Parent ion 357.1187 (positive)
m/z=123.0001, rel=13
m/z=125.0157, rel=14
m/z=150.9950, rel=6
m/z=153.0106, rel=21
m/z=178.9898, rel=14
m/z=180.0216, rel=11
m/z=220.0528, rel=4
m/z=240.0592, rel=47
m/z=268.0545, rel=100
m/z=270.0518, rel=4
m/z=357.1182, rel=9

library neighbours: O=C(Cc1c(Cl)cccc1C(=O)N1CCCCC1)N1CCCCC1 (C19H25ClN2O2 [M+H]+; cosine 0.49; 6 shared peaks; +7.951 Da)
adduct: [M+H]+
neutral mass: 356.1103
formula: C17H19ClF2N2O2
fragments: 268.0545 C13H12ClFNO2+, 178.9898 C9H4ClO2+, 153.0106 C8H6ClO+
smiles: Clc1cccc(C(=O)N2CCC(F)C2)c1CC(=O)N1CCC(F)C1
instrument: Bruker timsTOF Pro 2
collision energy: 20/40/60 eV combined
